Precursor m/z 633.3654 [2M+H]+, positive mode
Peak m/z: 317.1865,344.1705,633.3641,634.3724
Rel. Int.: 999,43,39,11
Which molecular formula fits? C18H24N2O3. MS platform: Bruker timsTOF Pro 2. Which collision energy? 20 eV. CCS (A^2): 236.0.
